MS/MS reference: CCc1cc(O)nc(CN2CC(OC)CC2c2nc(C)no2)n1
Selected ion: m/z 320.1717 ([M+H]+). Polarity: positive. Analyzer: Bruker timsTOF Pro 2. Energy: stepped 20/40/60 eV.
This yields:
ProductMz: 80.0496, 98.0603, 107.0608, 125.0713, 138.0789, 187.0870, 204.1137, 236.1398, 320.1723
abundance: 24, 17, 3, 6, 5, 3, 83, 100, 7
ann: C5H6N+, C5H8NO+, C6H7N2+, C6H9N2O+, -, C11H11N2O+, C11H14N3O+, C12H18N3O2+, C15H22N5O3+
Ion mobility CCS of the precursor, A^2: 173.5
